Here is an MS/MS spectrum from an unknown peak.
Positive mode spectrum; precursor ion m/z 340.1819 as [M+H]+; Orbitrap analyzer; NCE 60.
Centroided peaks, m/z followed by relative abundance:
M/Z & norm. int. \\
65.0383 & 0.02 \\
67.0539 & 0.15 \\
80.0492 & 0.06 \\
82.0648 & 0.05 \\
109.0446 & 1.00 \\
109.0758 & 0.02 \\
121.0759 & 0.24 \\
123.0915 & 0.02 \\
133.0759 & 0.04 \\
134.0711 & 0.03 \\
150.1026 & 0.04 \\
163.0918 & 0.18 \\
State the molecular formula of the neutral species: C20H22FN3O. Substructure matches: amide; benzene ring; pyrimidine; aryl fluoride. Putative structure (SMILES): Cc1ncc2c(n1)CCN(C(=O)C1(c3cccc(F)c3)CCCC1)C2.
